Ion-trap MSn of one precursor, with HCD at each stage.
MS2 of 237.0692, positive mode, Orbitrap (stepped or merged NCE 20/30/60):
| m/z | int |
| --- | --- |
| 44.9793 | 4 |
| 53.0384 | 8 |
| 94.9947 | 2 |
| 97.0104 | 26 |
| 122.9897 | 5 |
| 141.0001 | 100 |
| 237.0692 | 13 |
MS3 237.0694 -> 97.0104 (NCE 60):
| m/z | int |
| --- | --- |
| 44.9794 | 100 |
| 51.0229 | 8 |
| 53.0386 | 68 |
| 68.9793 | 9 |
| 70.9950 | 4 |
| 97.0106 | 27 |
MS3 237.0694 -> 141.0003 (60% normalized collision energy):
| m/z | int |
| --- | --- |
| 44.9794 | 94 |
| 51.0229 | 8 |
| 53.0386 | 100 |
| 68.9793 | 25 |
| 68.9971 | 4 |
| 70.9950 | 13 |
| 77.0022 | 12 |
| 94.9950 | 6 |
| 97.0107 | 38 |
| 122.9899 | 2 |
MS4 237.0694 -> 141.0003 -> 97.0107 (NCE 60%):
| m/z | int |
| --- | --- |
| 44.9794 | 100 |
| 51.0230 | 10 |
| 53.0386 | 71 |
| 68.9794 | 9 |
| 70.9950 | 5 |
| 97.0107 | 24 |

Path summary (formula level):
C11H13N2O2S+ -(C6H8N2O2)-> C5H5S+
C11H13N2O2S+ -(C5H8N2)-> C6H5O2S+ -(CO2)-> C5H5S+
Adduct: [M+H]+
Formula: C11H12N2O2S
Class: Thiophenes / Thiophene carboxylic acids and derivatives
Smiles: Cc1cc(C)n(Cc2csc(C(=O)O)c2)n1
